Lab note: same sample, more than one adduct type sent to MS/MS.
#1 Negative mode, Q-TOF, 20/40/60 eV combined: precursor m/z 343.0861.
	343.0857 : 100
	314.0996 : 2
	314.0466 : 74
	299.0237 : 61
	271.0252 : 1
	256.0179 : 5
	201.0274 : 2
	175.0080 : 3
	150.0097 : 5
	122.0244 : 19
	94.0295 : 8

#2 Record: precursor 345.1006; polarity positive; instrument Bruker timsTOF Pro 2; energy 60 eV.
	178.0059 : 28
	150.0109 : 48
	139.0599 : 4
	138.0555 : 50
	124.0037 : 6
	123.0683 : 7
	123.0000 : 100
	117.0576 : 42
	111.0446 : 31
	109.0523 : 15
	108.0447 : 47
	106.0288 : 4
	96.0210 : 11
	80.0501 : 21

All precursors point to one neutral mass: 344.0934 from 343.0861 as [M-H]-; 344.0933 from 345.1006 as [M+H]+.
{"formula": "C18H17ClN2O3", "fragments": "from the [M-H]- precursor, 314.0466 C16H11ClN2O3-, 299.0237 C15H8ClN2O3-", "smiles": "CCOc1ccc(NC(=O)c2cc3ccc(Cl)cc3[nH]2)cc1OC"}
